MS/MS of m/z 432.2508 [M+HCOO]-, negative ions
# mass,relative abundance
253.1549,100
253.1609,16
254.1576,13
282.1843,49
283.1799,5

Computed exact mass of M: 387.2522. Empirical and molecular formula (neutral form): C22H33N3O3. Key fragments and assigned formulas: 283.1799 C18H23N2O-; 282.1843 C14H24N3O3-; 253.1549 C13H21N2O3-. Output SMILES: CC1CN(CCCNC(=O)C2CC(=O)N(CCc3ccccc3)C2)CC(C)O1. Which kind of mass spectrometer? Bruker timsTOF Pro 2. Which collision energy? 40 eV. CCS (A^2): 212.6.
